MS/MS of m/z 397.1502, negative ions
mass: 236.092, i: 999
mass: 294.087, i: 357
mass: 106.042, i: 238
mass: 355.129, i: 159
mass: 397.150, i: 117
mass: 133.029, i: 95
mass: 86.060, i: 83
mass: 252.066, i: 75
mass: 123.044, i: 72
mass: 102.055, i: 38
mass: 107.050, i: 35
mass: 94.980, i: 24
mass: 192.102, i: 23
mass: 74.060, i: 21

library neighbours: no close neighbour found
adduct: [M-H]-
formula: C20H22N4O5
fragments: 294.087 C16H12N3O3-; 236.092 C12H14NO4-; 107.050 C7H7O-; 102.055 C4H8NO2-
rdbe: 12
class: Depsides and depsidones
smiles: CN(C)C(=O)COC(=O)Cc1ccc(OC(=O)c2ccc(N=C(N)N)cc2)cc1
name: Camostat Mesilate
instrument: Orbitrap ID-X
collision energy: stepped or merged NCE 20/30/60
